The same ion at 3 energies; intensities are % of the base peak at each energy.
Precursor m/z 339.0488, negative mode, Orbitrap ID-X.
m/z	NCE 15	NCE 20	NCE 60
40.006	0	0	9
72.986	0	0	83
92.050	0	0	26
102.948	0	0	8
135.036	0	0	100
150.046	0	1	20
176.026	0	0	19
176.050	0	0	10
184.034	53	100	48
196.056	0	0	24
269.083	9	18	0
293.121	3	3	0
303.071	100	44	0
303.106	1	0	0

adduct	[M+Cl]-
formula	C14H13FN4OS
smiles	O=C(NNC(=S)Nc1ccc(F)cc1)Nc1ccccc1
